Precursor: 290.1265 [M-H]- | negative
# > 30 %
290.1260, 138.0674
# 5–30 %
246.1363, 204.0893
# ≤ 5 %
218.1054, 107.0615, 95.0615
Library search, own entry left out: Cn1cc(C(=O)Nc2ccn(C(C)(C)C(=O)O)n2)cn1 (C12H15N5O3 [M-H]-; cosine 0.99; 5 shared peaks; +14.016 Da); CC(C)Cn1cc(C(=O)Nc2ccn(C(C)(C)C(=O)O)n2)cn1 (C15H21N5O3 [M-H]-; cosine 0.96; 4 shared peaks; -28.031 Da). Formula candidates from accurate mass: C10H18FN5O4 (-1.7 ppm), C13H17N5O3 (+2.2 ppm), C12H21NO7 (+6.8 ppm), C13H17F4N3 (-7.2 ppm); 17 CHNOPSFCl formulas within 10 ppm. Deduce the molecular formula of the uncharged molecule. C13H17N5O3. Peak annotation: 246.1363 C12H16N5O-; 204.0893 C9H10N5O-; 138.0674 C6H8N3O-. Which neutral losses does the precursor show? CO2 (carbon dioxide) to 246.1363. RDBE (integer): 8. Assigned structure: n1c(NC(=O)c2cnn(CC)c2)ccn1C(C)(C)C(=O)O. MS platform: Bruker timsTOF Pro 2. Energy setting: 20 eV. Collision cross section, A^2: 166.2.
